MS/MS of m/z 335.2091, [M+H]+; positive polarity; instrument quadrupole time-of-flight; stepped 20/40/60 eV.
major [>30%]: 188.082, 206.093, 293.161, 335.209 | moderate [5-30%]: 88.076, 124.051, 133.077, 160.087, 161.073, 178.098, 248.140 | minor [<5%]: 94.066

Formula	C17H26N4O3
Smiles	CC(C)Oc1nccnc1N1CC(C)C(C(=O)N2CCOCC2)C1
